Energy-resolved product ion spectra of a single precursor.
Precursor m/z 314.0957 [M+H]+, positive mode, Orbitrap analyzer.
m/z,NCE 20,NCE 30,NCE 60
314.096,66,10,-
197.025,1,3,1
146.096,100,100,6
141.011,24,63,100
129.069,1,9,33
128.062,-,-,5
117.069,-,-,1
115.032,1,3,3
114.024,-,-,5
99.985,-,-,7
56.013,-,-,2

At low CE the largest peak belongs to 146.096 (C10H12N+); by high CE, 141.011 (C5H5N2OS+) is largest.
1. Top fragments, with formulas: 146.096 C10H12N+, 141.011 C5H5N2OS+, 129.069 C10H9+
2. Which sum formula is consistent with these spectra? C16H15N3O2S
3. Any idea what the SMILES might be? Cc1cc(N2C(=O)C3CCC(c4ccccc4)N3C2=O)sn1
